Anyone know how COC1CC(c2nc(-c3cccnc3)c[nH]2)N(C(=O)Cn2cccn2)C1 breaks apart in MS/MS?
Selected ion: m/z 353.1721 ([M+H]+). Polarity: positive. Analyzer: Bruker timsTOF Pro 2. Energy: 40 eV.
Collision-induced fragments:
strong (>30%): 196.0874
medium (5-30%): 172.0880 81.0459 146.0719
weak (<5%): 164.0825 182.0935 285.1352 184.0878 169.0767
CCS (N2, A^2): 179.3
